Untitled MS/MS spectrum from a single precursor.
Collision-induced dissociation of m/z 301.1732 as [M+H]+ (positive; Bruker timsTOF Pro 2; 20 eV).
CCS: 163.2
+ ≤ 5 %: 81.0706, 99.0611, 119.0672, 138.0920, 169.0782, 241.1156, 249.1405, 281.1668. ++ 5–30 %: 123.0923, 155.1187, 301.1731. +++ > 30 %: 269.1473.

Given [M+H]+, one obtains M = 301.1732 - 1.0073 = 300.1659 Da.
Taking C15H22F2N2O2 from the 22 candidates at 10 ppm (+3.3 ppm error, RDBE 5).
Fragment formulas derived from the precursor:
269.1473 C14H19F2N2O+, loss of methanol (CH4O)
241.1156 C12H15F2N2O+, loss of C3H8O
155.1187 C8H15N2O+, loss of C7H8F2O
Suggested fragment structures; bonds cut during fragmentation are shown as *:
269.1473 *CCC1(c2noc(C3CCCC(F)(F)C3)n2)CCC1
241.1156 *C1(c2noc(C3CCCC(F)(F)C3)n2)CCC1
Match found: C15H22F2N2O2 / COCCC1(c2noc(C3CCCC(F)(F)C3)n2)CCC1
